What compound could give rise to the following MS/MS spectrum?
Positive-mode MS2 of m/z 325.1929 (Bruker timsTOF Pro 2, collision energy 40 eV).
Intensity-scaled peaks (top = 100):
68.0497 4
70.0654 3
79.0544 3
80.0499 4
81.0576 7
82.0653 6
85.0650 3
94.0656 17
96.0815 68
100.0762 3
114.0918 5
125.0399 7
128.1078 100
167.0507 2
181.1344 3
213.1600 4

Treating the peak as [M+H]+ leaves a neutral of 325.1929 - 1.0073 = 324.1856 Da.
Only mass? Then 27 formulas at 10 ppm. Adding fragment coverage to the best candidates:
C17H25FN2O3 +2.2 ppm, 100%
C13H24N8S +3.6 ppm, 97%
C20H24N2O2 +5.7 ppm, 100%
Equally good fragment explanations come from C17H25FN2O3 and C20H24N2O2. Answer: C17H25FN2O3, with +2.2 ppm error and RDBE 6.
Subformula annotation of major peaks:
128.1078 C7H14NO+, loss of C10H12FNO2
125.0399 C7H6FO+, loss of C10H20N2O2
114.0918 C6H12NO+, loss of C11H14FNO2
96.0815 C6H10N+, loss of C11H16FNO3
94.0656 C6H8N+, loss of C11H18FNO3
82.0653 C5H8N+, loss of C12H18FNO3
81.0576 C5H7N+, loss of C12H19FNO3
Name: 3-(4-fluorophenoxy)-N-{[(2S,4S)-4-methoxy-1-methylpyrrolidin-2-yl]methyl}-N-methylpropanamide; Formula: C17H25FN2O3; SMILES: COC1CC(CN(C)C(=O)CCOc2ccc(F)cc2)N(C)C1
